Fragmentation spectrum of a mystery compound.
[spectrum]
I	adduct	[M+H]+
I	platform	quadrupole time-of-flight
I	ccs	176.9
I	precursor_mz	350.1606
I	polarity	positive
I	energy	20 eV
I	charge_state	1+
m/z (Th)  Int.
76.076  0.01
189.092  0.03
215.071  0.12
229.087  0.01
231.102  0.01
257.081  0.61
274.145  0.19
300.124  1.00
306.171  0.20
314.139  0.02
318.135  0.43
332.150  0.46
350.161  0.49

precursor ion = C18H24NO6+
fragments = 332.150 C18H22NO5+; 318.135 C17H20NO5+; 306.171 C17H24NO4+; 300.124 C17H18NO4+; 274.145 C16H20NO3+; 257.081 C15H13O4+; 215.071 C13H11O3+
formula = C18H23NO6
smiles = COCCN1C(=O)CCC(C(=O)O)C1c1cccc2c1OCCCO2
